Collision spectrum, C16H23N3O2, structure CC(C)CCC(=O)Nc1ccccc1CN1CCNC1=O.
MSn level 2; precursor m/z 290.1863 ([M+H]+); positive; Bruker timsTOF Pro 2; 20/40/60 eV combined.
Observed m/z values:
**+++ (over 30%)** 106.0656 [C7H8N+]
**++ (5 to 30%)** 99.0558 [C4H7N2O+], 192.1136 [C10H14N3O+], 204.1391 [C13H18NO+]
**+ (up to 5%)** 77.0390 [C6H5+], 79.0550 [C6H7+], 81.0705 [C6H9+], 272.1761 [C16H22N3O+], 290.1865 [C16H24N3O2+]
Ion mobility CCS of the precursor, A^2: 170.8
